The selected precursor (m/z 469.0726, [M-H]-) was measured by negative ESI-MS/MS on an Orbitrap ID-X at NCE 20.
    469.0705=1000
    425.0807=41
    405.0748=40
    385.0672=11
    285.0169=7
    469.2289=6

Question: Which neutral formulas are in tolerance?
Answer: C25H17F3O4S (-0.2 ppm), C15H22ClF3O11 (-0.8 ppm), C14H13F6N8O2P (-1.0 ppm), C12H17ClF2N10O4S (-2.7 ppm); 223 CHNOPSFCl formulas within 5 ppm
Question: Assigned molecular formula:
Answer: C25H17F3O4S
Question: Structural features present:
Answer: carboxylic acid, phenol, benzene ring, thiophene, aryl fluoride
Question: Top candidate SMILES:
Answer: O(c1ccc(C=CC(=O)O)cc1)c1c(-c2ccc(F)cc2C(C)(F)F)sc2cc(O)ccc12
